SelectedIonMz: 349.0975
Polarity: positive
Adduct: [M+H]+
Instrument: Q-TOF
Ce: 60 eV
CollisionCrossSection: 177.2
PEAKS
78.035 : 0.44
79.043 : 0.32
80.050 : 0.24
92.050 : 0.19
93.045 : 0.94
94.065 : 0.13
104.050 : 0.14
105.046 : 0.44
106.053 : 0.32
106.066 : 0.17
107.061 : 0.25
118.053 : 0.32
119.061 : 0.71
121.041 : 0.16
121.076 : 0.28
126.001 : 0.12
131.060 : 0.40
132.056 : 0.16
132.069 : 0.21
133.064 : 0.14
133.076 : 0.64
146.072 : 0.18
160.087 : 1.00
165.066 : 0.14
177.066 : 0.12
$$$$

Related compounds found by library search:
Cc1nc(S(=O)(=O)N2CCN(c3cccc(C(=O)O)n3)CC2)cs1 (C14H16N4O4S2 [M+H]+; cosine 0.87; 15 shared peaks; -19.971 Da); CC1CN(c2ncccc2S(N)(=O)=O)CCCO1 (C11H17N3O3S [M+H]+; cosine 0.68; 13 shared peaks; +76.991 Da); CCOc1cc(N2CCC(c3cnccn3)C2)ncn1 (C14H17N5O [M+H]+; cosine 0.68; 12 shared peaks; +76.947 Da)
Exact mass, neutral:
348.0892
State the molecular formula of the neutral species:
C15H16N4O4S
Main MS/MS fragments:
160.087 C9H10N3+, 119.061 C7H7N2+, 93.045 C5H5N2+
Single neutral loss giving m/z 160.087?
C6H7NO4S
Canonical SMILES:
O=C(O)c1cccc(N2CCN(S(=O)(=O)c3cccnc3)CC2)n1
